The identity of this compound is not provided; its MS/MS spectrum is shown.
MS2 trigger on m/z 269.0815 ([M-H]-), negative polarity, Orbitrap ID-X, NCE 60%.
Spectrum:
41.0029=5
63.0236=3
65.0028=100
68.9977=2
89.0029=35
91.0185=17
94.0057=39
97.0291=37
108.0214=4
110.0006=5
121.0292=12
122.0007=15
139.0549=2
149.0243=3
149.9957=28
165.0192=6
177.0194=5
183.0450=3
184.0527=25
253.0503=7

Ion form [M-H]-; neutral M computed as 269.0815 + 1.0073 = 270.0888.
Within 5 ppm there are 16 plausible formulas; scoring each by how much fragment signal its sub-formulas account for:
C16H14O4 -1.6 ppm, 100%
C10H15N4O3P +2.2 ppm, 87%
C9H11FN6O3 +4.1 ppm, 87%
Peak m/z 177.0194 is consistent with C9H5O4-, a subformula of C16H14O4 but not of C10H15N4O3P.
C16H14O4 (-1.6 ppm, RDBE 10) gives the best fit to the product ions.
Product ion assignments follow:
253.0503 C15H9O4-, loss of CH4
184.0527 C12H8O2-, loss of C4H5O2
149.9957 C7H2O4-, loss of C9H11
122.0007 C6H2O3-, loss of C10H11O
121.0292 C7H5O2-, loss of C9H8O2
97.0291 C5H5O2-, loss of C11H8O2
94.0057 C5H2O2-, loss of C11H11O2
91.0185 C6H3O-, loss of C10H10O3
89.0029 C6HO-, loss of C10H12O3
Fragmentation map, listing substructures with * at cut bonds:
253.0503 *Oc1cc(O)cc2c1C(=O)CC(c1ccccc1)O2
121.0292 *c1cc(O)cc(OC)c1*
What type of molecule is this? Phenylpropanoids and polyketides > Flavonoids > O-methylated flavonoids
Reported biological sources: Boesenbergia rotunda, Alpinia mutica and others
Best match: Alpinetin (C16H14O4), SMILES COc1cc(O)cc2c1C(=O)CC(c1ccccc1)O2
Heads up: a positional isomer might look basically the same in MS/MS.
